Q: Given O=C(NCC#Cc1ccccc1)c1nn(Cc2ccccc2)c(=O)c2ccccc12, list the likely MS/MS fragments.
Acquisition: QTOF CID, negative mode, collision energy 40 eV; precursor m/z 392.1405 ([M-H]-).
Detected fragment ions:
101.040 = 117 (C8H5-) / 102.034 = 1000 / 104.052 = 76 / 132.045 = 66
CCS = 209.5
